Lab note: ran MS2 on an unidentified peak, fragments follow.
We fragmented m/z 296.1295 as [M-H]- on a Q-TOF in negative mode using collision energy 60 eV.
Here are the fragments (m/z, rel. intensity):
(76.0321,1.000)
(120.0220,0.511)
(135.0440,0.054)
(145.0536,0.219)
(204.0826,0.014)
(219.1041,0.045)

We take [M-H]-, so the intact neutral weighs 296.1295 + 1.0073 = 297.1368 Da.
How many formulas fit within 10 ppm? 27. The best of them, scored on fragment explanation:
C18H19NO3 +1.0 ppm, 100%
C11H19N7OS -1.4 ppm, 100%
C8H17F2N7O3 +2.3 ppm, 100%
C12H20N5O2P +4.4 ppm, 100%
Fragment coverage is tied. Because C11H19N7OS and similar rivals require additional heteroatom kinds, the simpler C18H19NO3 is chosen (+1.0 ppm; RDBE 10).
Fragment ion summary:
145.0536 C9H7NO-, loss of C9H11O2
135.0440 C8H7O2-, loss of C10H11NO
120.0220 C7H4O2-, loss of C11H14NO
76.0321 C6H4-, loss of C12H14NO3
It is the C18H19NO3 compound drawn as CCc1cccc(C)c1NC(=O)c1ccc(C(=O)OC)cc1.
